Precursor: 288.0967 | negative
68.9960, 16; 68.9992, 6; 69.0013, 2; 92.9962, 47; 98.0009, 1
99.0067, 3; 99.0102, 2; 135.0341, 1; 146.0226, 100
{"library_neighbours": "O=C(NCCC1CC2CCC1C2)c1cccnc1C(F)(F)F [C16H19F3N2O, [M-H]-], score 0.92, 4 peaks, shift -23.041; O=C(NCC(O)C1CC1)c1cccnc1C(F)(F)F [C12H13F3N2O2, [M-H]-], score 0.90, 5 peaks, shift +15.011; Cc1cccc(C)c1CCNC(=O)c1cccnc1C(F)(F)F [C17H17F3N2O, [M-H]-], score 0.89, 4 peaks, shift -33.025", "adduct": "[M-H]-", "candidate_formulas": "C12H14F3N3O2 (+0.6 ppm), C7H20FN5O2S2 (-0.9 ppm), C14H18ClF2NO (-1.8 ppm), C17H17ClFN (+2.1 ppm), C9H16ClN7O2 (-4.9 ppm); 29 CHNOPSFCl formulas within 10 ppm", "formula": "C12H14F3N3O2", "name": "N-(propan-2-yl)-2-{[2-(trifluoromethyl)pyridin-3-yl]formamido}acetamide", "smiles": "CC(C)NC(=O)CNC(=O)c1cccnc1C(F)(F)F", "instrument": "Bruker timsTOF Pro 2", "collision_energy": "60 eV", "ccs": "160.7"}
